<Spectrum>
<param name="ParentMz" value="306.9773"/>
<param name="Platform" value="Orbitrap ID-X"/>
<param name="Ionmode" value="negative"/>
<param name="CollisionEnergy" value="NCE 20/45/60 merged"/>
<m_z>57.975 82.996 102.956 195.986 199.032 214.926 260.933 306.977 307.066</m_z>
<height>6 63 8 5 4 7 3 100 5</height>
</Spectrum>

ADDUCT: [M-H]-
NEUTRAL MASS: 307.9845
PRECURSOR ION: C13H8ClN2OS2-
FRAGMENTS: 82.996 C4H3S-
FORMULA: C13H9ClN2OS2
RDBE: 10
GROUPS: amide, benzene ring, thiophene, thiazole, aryl chloride
SMILES: Cc1cc2sc(NC(=O)c3cccs3)nc2cc1Cl
NAME: N-(5-chloro-6-methyl-1,3-benzothiazol-2-yl)thiophene-2-carboxamide
